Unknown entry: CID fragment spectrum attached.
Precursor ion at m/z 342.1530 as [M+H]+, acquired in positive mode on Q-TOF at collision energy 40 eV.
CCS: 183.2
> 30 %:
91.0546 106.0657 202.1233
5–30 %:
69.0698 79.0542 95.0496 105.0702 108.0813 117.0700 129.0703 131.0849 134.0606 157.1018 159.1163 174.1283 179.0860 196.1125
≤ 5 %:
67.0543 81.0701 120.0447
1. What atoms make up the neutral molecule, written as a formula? C20H23NO2S
2. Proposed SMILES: O=C(Nc1cccc(CS(=O)Cc2ccccc2)c1)C1CCCC1
3. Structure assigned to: N-[3-(phenylmethanesulfinylmethyl)phenyl]cyclopentanecarboxamide
